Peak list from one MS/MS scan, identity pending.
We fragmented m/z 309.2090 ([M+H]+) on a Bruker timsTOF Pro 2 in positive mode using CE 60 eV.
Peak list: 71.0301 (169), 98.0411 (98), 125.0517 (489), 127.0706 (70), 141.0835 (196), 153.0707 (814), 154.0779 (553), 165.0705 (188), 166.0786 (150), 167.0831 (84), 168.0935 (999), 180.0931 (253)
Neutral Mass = 308.2012
Fragments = 180.0931 C9H11FN3+, 168.0935 C8H11FN3+, 166.0786 C8H9FN3+, 154.0779 C7H9FN3+, 125.0517 C6H6FN2+
Formula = C16H25FN4O
Groups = tertiary amine; morpholine; pyrimidine; aryl fluoride
Smiles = n1cnc(CC)c(F)c1N1CCOC(CN(C)CC2CC2)C1
Name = (cyclopropylmethyl)({[4-(6-ethyl-5-fluoropyrimidin-4-yl)morpholin-2-yl]methyl})methylamine
